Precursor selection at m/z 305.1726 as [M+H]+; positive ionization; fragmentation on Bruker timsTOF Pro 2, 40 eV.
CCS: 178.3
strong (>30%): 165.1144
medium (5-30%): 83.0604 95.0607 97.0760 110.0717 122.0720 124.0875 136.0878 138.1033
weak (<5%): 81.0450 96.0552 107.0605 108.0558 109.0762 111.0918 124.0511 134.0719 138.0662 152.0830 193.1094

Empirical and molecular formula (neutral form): C14H20N6O2. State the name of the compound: 1-(1-methyl-1H-pyrazol-4-yl)-4-[(3-propyl-1,2,4-oxadiazol-5-yl)methyl]piperazin-2-one. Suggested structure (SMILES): CCCc1noc(CN2CCN(c3cnn(C)c3)C(=O)C2)n1.
